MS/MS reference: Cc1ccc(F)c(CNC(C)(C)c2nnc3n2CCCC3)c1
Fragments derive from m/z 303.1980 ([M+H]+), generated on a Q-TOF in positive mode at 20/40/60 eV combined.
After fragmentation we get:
77.040; 4% <C6H5+> / 82.041; 4% <C3H4N3+> / 83.049; 3% <C3H5N3+> / 96.057; 2% <C4H6N3+>
103.055; 7% <C8H7+> / 123.062; 88% <C8H8F+> / 124.088; 100% <C6H10N3+> / 180.120; 92% <C11H15FN+>
CCS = 167.9
